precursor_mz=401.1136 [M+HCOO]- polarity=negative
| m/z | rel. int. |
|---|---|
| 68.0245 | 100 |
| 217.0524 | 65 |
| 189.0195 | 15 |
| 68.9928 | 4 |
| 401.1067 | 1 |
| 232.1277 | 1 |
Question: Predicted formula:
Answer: C17H17ClN6O
Question: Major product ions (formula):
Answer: 68.0245 C2H2N3-
Question: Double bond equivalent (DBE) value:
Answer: 12
Question: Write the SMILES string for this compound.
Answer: OC1(Cn2ccnn2)CCN(c2ccnc(-c3cccc(Cl)c3)n2)C1
Question: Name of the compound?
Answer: 1-[2-(3-chlorophenyl)pyrimidin-4-yl]-3-[(1H-1,2,3-triazol-1-yl)methyl]pyrrolidin-3-ol
Question: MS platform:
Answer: Bruker timsTOF Pro 2
Question: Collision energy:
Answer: 60 eV
Question: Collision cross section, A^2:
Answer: 209.4
